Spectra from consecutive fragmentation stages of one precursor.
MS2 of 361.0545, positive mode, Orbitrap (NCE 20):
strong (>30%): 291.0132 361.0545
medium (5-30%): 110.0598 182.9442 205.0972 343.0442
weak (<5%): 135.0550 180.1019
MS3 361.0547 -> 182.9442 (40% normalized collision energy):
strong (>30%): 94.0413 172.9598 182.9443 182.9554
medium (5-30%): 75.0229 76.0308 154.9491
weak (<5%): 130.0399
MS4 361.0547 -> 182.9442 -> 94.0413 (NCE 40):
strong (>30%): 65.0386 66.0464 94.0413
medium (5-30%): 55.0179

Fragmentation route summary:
C17H18BrN2O2+ -(C10H14N2O)-> C7H4BrO+
Adduct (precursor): [M+H]+. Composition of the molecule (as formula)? C17H17BrN2O2. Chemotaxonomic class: Anilides. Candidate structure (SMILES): O=C(CCC)Nc1cccc(NC(=O)c2ccccc2Br)c1.
